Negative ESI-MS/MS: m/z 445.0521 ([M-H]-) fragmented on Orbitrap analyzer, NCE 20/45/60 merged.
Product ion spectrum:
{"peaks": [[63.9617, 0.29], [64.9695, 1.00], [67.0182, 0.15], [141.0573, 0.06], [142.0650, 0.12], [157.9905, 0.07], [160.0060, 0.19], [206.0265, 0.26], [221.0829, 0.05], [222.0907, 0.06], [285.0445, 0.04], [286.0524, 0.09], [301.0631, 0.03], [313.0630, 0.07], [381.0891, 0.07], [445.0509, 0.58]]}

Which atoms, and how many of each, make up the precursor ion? C20H17N2O6S2-
Precursor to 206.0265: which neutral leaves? C10H9NO4S
Based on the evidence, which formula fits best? C20H18N2O6S2
Count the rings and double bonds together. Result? 13
Q: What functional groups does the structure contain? sulfonamide, benzene ring, furan
Give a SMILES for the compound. O=S(=O)(NCc1ccco1)c1cccc2c(S(=O)(=O)NCc3ccco3)cccc12
